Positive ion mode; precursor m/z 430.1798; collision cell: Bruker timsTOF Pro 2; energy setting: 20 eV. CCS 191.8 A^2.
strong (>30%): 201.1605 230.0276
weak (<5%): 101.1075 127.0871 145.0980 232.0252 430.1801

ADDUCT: [M+H]+
CANDIDATE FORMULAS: C22H33ClFNS2 (-0.4 ppm), C22H27N3O4S (+0.7 ppm), C18H33ClFNO5S (-6.2 ppm), C15H21F2N9O4 (+9.5 ppm); 152 CHNOPSFCl formulas within 10 ppm
FORMULA: C22H27N3O4S
FRAGMENTS: 230.0276 C12H8NO2S+; 201.1605 C10H21N2O2+
SMILES: c1ccc(C(=O)N2CCCN(C(=O)OCC(C)C)CC2)c(NC(=O)c2cccs2)c1
